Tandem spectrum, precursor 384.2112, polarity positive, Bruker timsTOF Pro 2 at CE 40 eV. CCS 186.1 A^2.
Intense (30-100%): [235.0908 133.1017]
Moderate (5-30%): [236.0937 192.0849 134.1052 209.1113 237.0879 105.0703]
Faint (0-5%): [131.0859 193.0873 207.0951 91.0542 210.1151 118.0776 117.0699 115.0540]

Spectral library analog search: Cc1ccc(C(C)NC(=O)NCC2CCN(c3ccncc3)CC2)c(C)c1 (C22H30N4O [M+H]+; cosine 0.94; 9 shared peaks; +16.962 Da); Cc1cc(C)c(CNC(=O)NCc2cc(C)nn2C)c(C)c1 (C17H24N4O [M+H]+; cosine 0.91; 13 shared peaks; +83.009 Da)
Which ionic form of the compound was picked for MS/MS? [M+H]+
Elemental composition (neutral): C22H29N3OS
Formula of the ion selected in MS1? C22H30N3OS+
Structure, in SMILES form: CC(NC(=O)N1CCC(c2nc3c(s2)CCC3)CC1)c1ccc(C)c(C)c1
